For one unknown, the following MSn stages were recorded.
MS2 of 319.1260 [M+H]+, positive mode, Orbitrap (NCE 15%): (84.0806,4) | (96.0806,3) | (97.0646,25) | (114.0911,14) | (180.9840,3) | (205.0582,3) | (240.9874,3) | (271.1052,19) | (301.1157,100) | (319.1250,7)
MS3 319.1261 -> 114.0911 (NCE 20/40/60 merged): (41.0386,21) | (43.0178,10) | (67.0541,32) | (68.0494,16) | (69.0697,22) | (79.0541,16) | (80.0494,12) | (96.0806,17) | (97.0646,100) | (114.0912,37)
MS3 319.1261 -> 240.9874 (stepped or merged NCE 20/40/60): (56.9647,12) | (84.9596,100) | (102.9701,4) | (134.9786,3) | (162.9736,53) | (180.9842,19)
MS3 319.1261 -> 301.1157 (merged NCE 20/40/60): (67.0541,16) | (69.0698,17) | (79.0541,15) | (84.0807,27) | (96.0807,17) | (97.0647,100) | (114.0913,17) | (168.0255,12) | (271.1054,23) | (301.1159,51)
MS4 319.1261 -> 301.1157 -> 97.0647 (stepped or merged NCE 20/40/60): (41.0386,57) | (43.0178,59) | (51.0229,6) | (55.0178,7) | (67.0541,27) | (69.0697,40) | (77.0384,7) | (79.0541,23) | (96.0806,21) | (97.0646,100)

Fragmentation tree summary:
C14H18F3N2O3+ -(C8H6F3NO2)-> C6H12NO+
C14H18F3N2O3+ -(H2O)-> C14H16F3N2O2+ -(C8H7F3N2O)-> C6H9O+
Q: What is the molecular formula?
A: C14H17F3N2O3
Q: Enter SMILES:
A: O=C(NCC1(O)CCOCC1)Nc1ccccc1C(F)(F)F
